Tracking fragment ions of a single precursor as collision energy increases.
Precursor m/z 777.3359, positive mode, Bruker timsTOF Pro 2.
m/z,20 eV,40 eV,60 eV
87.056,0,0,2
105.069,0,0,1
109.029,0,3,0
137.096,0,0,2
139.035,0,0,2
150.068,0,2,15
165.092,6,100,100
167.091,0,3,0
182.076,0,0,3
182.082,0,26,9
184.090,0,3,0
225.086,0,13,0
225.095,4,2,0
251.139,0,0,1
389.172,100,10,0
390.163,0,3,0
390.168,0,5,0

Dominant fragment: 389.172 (C20H25N2O6+) at low energy, 165.092 (C10H13O2+) at high energy.
- Which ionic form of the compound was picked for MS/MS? [2M+H]+
- Which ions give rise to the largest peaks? 389.172 C20H25N2O6+, 225.086 C10H13N2O4+, 182.082 C9H12NO3+, 165.092 C10H13O2+
- Neutral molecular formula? C20H24N2O6
- Propose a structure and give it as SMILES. COc1ccc(OC)c(C(C)NC(=O)NCCOc2ccc3c(c2)OCO3)c1
